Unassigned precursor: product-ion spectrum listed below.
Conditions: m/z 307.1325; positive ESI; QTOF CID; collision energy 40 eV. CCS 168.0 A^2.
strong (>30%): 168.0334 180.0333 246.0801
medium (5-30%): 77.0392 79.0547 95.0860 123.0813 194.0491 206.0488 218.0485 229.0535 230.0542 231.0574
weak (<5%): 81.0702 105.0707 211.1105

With [M+H]+ as the ion type, we get M = 307.1325 - 1.0073 = 306.1252.
Exam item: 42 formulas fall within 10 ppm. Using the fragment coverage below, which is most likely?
C11H20FN4O3P -1.6 ppm, 98%
C15H19ClN4O +1.6 ppm, 96%
C14H19N4O2P +2.2 ppm, 98%
C13H18N6OS -3.5 ppm, 98%
C13H15FN6O2 +3.8 ppm, 98%
Fragments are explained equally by C15H19ClN4O and C14H19N4O2P; identified formula C15H19ClN4O (+1.6 ppm, RDBE 8).
Given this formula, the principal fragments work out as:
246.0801 C13H13ClN3+, loss of C2H7NO
218.0485 C11H9ClN3+, loss of C4H11NO
206.0488 C10H9ClN3+, loss of C5H11NO
194.0491 C9H9ClN3+, loss of C6H11NO
180.0333 C8H7ClN3+, loss of C7H13NO
168.0334 C7H7ClN3+, loss of C8H13NO
123.0813 C8H11O+, loss of C7H9ClN4
95.0860 C7H11+, loss of C8H9ClN4O
79.0547 C6H7+, loss of C9H13ClN4O
For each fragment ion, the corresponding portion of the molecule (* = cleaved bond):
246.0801 *C1CCCN(c2ncc(Cl)c(C)c2C#N)CC1
168.0334 *N(*)c1ncc(Cl)c(C)c1C#N
Verdict: Cc1c(Cl)cnc(N2CCCC(CC(N)=O)CC2)c1C#N (formula C15H19ClN4O).
